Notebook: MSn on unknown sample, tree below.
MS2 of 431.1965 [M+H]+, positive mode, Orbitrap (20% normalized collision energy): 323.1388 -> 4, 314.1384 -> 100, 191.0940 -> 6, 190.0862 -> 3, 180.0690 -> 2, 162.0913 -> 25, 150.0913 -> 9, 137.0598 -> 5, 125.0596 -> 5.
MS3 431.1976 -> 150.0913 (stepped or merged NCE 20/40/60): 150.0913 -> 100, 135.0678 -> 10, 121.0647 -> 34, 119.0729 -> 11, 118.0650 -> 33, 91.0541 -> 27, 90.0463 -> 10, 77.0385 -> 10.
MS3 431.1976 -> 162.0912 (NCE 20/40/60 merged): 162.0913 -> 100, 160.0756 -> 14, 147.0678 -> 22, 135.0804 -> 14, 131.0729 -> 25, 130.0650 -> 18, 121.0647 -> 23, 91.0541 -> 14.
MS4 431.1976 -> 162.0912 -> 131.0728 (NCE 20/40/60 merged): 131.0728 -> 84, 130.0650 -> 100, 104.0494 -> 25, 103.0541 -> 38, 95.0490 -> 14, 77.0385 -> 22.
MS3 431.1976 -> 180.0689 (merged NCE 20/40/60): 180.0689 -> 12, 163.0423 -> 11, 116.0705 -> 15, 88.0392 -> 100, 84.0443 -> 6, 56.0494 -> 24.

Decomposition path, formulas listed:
C26H27N2O4+ -(C17H15NO3)-> C9H12NO+
C26H27N2O4+ -(C16H15NO3)-> C10H12NO+ -(CH3O)-> C9H9N+
C26H27N2O4+ -(C14H19O4)-> C12H8N2+
Q: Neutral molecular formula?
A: C26H26N2O4
Q: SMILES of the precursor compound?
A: COc1ccc(C(CNC(=O)COc2ccccc2OC)c2c[nH]c3ccccc23)cc1
Q: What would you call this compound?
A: N-[2-(1H-indol-3-yl)-2-(4-methoxyphenyl)ethyl]-2-(2-methoxyphenoxy)acetamide
